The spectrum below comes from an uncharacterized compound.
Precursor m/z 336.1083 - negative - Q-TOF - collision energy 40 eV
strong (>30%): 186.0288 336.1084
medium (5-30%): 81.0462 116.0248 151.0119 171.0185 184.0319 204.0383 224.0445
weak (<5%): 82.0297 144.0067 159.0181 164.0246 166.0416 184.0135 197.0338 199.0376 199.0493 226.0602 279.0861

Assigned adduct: [M-H]-. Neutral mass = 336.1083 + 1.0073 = 337.1156 Da.
With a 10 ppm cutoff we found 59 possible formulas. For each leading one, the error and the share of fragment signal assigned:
C15H14F3N5O +1.6 ppm, 100%
C11H16N9O2P -2.6 ppm, 95%
C17H15N5O3 -5.7 ppm, 93%
Most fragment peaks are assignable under C15H14F3N5O, so it is kept (+1.6 ppm, RDBE 10).
Going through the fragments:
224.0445 C10H5F3N3-, loss of C5H8N2O
204.0383 C10H4F2N3-, loss of C5H9FN2O
186.0288 C7H3F3N3-, loss of C8H10N2O
171.0185 C7H2F3N2-, loss of C8H11N3O
151.0119 C7HF2N2-, loss of C8H12FN3O
116.0248 C6H2N3-, loss of C9H11F3N2O
81.0462 C4H5N2-, loss of C11H8F3N3O
Annotated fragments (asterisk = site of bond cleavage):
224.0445 *CCC(*)Nc1nc(C(F)(F)F)ccc1C#N
186.0288 *Nc1nc(C(F)(F)F)ccc1C#N
171.0185 *c1nc(C(F)(F)F)ccc1C#N
116.0248 *Nc1nc(*)ccc1C#N
Answer: C15H14F3N5O, Cn1cc(C2OCCC2Nc2nc(C(F)(F)F)ccc2C#N)cn1
